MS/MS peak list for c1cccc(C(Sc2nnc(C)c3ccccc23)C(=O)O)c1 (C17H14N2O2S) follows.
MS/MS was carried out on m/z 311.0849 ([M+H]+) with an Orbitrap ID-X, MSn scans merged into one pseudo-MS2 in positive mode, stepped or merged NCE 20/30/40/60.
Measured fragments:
79.0540 (26, C6H7+), 129.0446 (18, C8H5N2+), 135.0439 (18, C8H7O2+), 144.0682 (27, C9H8N2+), 145.0760 (19, C9H9N2+), 176.0404 (15, C9H8N2S+), 177.0481 (100, C9H9N2S+), 311.0849 (36, C17H15N2O2S+)
